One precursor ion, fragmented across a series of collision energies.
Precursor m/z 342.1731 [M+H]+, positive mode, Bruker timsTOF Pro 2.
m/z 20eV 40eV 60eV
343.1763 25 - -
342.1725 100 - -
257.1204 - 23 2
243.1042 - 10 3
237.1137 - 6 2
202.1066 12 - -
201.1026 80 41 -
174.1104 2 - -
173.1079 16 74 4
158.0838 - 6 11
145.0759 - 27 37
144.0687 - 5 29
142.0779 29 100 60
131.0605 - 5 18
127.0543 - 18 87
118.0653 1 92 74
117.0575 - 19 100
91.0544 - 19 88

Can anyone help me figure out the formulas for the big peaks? 257.1204 C14H14FN4+, 243.1042 C13H12FN4+, 201.1026 C12H13N2O+, 173.1079 C11H13N2+, 145.0759 C9H9N2+, 142.0779 C6H9FN3+, 131.0605 C8H7N2+, 118.0653 C8H8N+. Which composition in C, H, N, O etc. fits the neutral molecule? C18H20FN5O. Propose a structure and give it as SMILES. CCc1ncnc(NC2CC(=O)N(C3CC3)C2c2cccnc2)c1F. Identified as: (4R,5S)-1-cyclopropyl-4-[(6-ethyl-5-fluoropyrimidin-4-yl)amino]-5-(pyridin-3-yl)pyrrolidin-2-one.
